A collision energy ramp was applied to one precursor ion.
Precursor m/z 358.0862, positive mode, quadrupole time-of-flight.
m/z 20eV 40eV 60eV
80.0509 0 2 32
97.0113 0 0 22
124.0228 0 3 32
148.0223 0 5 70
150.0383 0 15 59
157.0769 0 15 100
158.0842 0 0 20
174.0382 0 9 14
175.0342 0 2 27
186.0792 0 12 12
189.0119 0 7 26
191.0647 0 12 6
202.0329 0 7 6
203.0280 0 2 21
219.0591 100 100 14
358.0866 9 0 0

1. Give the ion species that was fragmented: [M+H]+
2. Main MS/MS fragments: 219.0591 C11H11N2OS+, 203.0280 C10H7N2OS+, 191.0647 C10H11N2S+, 189.0119 C9H5N2OS+, 175.0342 C9H7N2S+, 97.0113 C5H5S+, 80.0509 C5H6N+
3. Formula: C17H15N3O4S
4. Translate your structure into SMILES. Cc1ccc(-c2ccc(=O)n(CCOc3ccccc3[N+](=O)[O-])n2)s1
